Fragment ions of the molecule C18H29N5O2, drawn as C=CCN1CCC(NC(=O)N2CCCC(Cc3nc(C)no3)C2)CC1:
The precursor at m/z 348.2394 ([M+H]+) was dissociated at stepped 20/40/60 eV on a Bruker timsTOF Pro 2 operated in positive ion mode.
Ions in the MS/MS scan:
    82.066 4 C5H8N+
    96.082 3 C6H10N+
    122.097 3 C8H12N+
    124.113 20 C8H14N+
    125.072 12 C6H9N2O+
    167.118 100 C9H15N2O+
    182.129 17 C9H16N3O+
    208.109 3 C10H14N3O2+
    348.240 18 C18H30N5O2+
